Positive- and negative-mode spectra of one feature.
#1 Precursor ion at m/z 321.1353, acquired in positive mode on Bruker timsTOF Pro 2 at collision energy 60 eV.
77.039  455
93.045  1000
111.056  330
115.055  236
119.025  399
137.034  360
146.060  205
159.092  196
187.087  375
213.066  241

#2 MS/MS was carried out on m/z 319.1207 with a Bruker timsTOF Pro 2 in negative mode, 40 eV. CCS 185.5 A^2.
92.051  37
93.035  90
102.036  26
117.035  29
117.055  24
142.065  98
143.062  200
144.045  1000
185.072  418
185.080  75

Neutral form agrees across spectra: 320.1280 from 321.1353 as [M+H]+, 320.1280 from 319.1207 as [M-H]-.
Best-fit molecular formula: C18H16N4O2. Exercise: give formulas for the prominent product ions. from the [M+H]+ precursor, 187.087 C11H11N2O+, 137.034 C6H5N2O2+, 119.025 C6H3N2O+, 93.045 C5H5N2+, 77.039 C6H5+. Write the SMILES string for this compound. O=C(NCc1ccncc1)Nc1ccnc(Oc2ccccc2)c1.
